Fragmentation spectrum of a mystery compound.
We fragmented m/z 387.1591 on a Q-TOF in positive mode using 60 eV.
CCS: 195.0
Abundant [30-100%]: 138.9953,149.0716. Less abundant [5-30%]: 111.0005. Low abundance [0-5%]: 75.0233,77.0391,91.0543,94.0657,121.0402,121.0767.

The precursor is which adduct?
[M+H]+
Monoisotopic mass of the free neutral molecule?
386.1510
Which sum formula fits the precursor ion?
C20H24ClN4O2+
Propose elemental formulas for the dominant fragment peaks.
149.0716 C8H9N2O+; 138.9953 C7H4ClO+; 111.0005 C6H4Cl+
The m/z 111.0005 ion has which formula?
C6H4Cl+
What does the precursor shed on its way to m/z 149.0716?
C12H15ClN2O
Are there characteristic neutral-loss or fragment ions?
77.0391 = phenyl
Q: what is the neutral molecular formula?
C20H23ClN4O2
Unsaturation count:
11
Which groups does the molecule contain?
amide; benzene ring; pyrazole; aryl chloride
Predicted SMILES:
O=C(c1ccc(Cl)cc1)N1CCCN(C(=O)c2[nH]nc3c2CCCC3)CC1
